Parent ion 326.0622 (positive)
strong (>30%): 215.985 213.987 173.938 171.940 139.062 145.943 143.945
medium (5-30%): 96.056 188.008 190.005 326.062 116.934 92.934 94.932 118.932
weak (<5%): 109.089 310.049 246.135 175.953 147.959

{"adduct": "[M+H]+", "formula": "C12H16BrN5O", "smiles": "Cc1nc(CNC(=O)c2cc(Br)cn2C(C)C)n[nH]1", "name": "4-bromo-N-[(5-methyl-1H-1,2,4-triazol-3-yl)methyl]-1-(propan-2-yl)-1H-pyrrole-2-carboxamide", "instrument": "Bruker timsTOF Pro 2", "collision_energy": "stepped 20/40/60 eV", "ccs": "173.3"}
